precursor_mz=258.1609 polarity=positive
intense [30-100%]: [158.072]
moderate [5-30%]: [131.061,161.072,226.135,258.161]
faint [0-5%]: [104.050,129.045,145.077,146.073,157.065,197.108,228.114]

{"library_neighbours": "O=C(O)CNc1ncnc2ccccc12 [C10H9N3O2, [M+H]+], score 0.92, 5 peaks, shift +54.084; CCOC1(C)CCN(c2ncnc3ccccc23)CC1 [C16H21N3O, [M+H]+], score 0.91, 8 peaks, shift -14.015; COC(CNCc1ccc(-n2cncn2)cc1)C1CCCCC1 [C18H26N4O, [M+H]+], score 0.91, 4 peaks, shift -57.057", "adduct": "[M+H]+", "formula": "C15H19N3O", "fragments": "226.135 C14H16N3+, 158.072 C9H8N3+, 131.061 C8H7N2+", "groups": "methoxy, benzene ring, piperidine, pyrimidine", "smiles": "COC1(C)CCN(c2ncnc3ccccc23)CC1", "instrument": "Bruker timsTOF Pro 2", "collision_energy": "40 eV", "ccs": "159.3"}
